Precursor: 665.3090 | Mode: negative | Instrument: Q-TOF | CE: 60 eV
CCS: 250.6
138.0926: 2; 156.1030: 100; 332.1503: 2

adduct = [2M-H]-
formula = C18H23NO5
smiles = O=C(O)CCC1CCCCN1C(=O)Cc1ccc2c(c1)OCCO2
name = 3-{1-[2-(2,3-dihydro-1,4-benzodioxin-6-yl)acetyl]piperidin-2-yl}propanoic acid
